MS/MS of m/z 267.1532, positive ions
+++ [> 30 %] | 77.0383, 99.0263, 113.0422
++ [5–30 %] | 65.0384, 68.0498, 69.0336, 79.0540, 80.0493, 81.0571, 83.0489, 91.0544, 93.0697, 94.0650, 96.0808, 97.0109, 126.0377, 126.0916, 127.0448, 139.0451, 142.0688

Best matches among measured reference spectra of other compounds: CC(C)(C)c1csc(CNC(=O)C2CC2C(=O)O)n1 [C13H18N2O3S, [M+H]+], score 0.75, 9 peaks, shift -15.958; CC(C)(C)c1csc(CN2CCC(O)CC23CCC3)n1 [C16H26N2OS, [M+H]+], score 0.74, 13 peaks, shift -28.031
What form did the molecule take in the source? [M+H]+
Formula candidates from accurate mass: C14H22N2OS (+2.4 ppm), C9H17F3N6 (-2.8 ppm), C13H24ClFO2 (+3.9 ppm); 14 CHNOPSFCl formulas within 10 ppm
Elemental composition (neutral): C14H22N2OS
Annotated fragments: 94.0650 C6H8N+; 79.0540 C6H7+; 77.0383 C6H5+
Which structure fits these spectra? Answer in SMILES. CC(C)(C)c1csc(CN2CC(O)(C3CC3)C2)n1
Instrument: Bruker timsTOF Pro 2
Collision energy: 60 eV
Collision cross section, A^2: 166.6
